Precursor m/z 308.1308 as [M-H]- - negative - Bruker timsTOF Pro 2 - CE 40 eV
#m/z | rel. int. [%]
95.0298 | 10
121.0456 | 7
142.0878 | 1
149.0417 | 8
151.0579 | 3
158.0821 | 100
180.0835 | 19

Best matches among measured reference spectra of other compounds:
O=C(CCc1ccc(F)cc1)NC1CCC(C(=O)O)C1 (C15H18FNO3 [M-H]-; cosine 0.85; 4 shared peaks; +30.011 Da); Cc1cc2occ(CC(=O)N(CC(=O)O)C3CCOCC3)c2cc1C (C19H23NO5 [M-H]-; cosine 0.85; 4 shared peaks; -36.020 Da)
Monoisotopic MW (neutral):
309.1376
Formula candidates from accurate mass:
C16H20FNO4 (+1.4 ppm), C14H17F2N5O (-6.6 ppm), C11H23N3O5S (+7.2 ppm); 30 CHNOPSFCl formulas within 10 ppm
Identify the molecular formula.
C16H20FNO4
MS2 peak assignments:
180.0835 C10H11FNO-, 158.0821 C7H12NO3-, 95.0298 C6H4F-
What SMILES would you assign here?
O=C(O)CN(C(=O)CCc1ccc(F)cc1)C1CCOCC1
